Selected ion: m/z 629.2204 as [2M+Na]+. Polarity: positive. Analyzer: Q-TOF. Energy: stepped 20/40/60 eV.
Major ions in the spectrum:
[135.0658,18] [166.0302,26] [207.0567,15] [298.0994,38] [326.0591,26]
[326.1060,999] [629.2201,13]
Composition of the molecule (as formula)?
C14H17N5OS
Give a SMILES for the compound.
O=C1NCCCCC1SCc1nnnn1-c1ccccc1
